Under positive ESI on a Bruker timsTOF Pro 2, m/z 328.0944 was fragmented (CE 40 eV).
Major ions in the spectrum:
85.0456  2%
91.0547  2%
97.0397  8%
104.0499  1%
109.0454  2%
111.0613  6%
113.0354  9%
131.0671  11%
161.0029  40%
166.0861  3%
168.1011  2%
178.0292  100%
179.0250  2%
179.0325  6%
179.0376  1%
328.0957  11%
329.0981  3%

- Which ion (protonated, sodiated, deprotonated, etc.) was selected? [M+H]+
- Give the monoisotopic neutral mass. 327.0864
- Any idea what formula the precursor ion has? C11H17F3N3O3S+
- Major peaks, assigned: 131.0671 C7H9F2+, 97.0397 C4H5N2O+
- What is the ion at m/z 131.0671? C7H9F2+
- What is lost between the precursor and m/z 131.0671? C4H8FN3O3S
- what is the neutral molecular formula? C11H16F3N3O3S
- Number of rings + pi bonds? 4
- Structural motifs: aniline nitrogen, sulfonamide, trifluoromethyl
- In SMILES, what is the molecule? Cc1onc(N)c1S(=O)(=O)NC1CCC(C(F)(F)F)CC1
